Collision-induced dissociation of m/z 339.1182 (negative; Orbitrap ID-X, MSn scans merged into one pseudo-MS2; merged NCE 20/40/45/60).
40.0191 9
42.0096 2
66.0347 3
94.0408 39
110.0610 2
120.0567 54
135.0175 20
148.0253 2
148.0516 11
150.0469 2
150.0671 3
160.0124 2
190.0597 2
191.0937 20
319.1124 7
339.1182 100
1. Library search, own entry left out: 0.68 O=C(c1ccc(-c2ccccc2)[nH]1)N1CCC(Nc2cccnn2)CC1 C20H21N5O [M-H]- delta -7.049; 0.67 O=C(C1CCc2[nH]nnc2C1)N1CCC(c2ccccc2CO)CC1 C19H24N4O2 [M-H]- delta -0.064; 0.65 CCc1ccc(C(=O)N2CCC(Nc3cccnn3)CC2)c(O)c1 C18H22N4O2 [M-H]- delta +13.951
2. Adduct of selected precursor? [M-H]-
3. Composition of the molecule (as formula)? C14H15F3N6O
4. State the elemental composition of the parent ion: C14H14F3N6O-
5. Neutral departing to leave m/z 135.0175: C10H12N4O
6. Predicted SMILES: O=C(C1CCc2n[nH]nc2C1)N1CCn2c(cnc2C(F)(F)F)C1
